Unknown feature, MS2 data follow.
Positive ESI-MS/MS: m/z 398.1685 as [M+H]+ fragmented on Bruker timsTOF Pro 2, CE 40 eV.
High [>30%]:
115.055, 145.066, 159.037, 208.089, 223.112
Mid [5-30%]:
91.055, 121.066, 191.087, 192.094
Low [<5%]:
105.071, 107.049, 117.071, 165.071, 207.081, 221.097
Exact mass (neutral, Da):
397.1602
What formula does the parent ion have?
C22H22F2N3O2+
Which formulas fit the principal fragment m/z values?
159.037 C6H5F2N2O+
m/z 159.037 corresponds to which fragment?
C6H5F2N2O+
From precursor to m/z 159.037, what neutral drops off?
C16H17NO
Diagnostic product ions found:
107.049 = hydroxybenzyl
Assigned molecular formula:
C22H21F2N3O2
Note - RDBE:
13
Groups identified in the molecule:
amide; methoxy; benzene ring; pyrazole
Please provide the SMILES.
COc1ccc2c(c1)CN(C(=O)c1ccn(CC(F)F)n1)C(c1ccccc1)C2
Putative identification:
2-[1-(2,2-difluoroethyl)-1H-pyrazole-3-carbonyl]-7-methoxy-3-phenyl-1,2,3,4-tetrahydroisoquinoline
